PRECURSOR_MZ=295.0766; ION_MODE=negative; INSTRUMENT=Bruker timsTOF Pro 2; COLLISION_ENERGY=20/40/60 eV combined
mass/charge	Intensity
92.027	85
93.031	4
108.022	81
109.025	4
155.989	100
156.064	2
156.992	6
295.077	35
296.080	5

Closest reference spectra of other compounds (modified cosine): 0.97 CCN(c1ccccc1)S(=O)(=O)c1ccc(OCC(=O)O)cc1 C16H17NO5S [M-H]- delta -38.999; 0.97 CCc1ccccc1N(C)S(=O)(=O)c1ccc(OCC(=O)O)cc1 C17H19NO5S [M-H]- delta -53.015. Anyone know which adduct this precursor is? [M-H]-. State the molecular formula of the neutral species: C13H16N2O4S. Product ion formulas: 155.989 C6H4O3S-, 92.027 C6H4O-. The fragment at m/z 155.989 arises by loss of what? C7H11N2O. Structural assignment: CC(C)c1noc(C(C)S(=O)(=O)c2ccc(O)cc2)n1.
